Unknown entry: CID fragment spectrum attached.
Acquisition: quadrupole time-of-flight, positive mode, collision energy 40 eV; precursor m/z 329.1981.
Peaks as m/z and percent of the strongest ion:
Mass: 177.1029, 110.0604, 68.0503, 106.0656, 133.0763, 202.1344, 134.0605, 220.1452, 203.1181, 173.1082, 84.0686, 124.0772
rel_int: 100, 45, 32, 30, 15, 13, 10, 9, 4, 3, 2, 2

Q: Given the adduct [M+H]+, what is the neutral mass? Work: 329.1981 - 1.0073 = 328.1908 Da.
Candidates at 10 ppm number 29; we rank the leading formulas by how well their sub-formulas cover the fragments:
C18H24N4O2 +2.7 ppm, 99%
C11H21FN10O +7.4 ppm, 99%
C15H25FN4O3 -0.7 ppm, 93%
C15H28N4O2S -7.5 ppm, 92%
Candidate C18H24N4O2 preferred (+2.7 ppm, RDBE 9); candidates such as C11H21FN10O achieve the same coverage only with more heteroatom kinds.
Explained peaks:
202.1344 C12H16N3+, loss of C6H9NO2
177.1029 C10H13N2O+, loss of C8H12N2O
134.0605 C8H8NO+, loss of C10H17N3O
133.0763 C8H9N2+, loss of C10H16N2O2
110.0604 C6H8NO+, loss of C12H17N3O
106.0656 C7H8N+, loss of C11H17N3O2
68.0503 C4H6N+, loss of C14H19N3O2
Structural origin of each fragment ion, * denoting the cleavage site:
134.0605 *C(=O)c1cc(CC)ccn1
110.0604 *Cc1c(C)noc1C
106.0656 *c1cc(CC)ccn1
Matched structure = 1-[(3,5-dimethyl-1,2-oxazol-4-yl)methyl]-4-(4-ethylpyridine-2-carbonyl)piperazine, C18H24N4O2, CCc1ccnc(C(=O)N2CCN(Cc3c(C)noc3C)CC2)c1
